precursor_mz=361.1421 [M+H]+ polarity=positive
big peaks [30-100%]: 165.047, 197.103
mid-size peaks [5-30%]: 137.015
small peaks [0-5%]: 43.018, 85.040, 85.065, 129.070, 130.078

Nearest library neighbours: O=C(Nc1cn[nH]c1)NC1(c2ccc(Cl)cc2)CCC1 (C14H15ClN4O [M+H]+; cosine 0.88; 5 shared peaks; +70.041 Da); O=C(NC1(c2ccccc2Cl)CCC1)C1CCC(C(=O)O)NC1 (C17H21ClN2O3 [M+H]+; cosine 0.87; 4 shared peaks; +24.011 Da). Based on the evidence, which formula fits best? C18H21ClN4O2. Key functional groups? amide, benzene ring, aryl chloride. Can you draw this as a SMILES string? CC1(Cn2cc(C(=O)NC3(c4ccc(Cl)cc4)CCC3)nn2)COC1. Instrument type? Orbitrap ID-X. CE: 20% (normalized).
